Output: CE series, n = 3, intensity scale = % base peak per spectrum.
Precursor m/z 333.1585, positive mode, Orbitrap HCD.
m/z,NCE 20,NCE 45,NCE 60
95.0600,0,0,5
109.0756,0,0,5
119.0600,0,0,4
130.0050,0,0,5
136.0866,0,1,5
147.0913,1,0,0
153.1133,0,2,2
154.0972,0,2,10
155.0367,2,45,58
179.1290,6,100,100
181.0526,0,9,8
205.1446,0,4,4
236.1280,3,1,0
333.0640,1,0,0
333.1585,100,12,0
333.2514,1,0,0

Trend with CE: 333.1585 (C16H22ClN6+) dominant early, 179.1290 (C9H15N4+) dominant late.
ADDUCT: [M+H]+
FRAGMENTS: 179.1290 C9H15N4+; 155.0367 C7H8ClN2+
FORMULA: C16H21ClN6
SMILES: Cc1cc(N(C)C)nc(N2CCN(c3ccc(Cl)cn3)CC2)n1
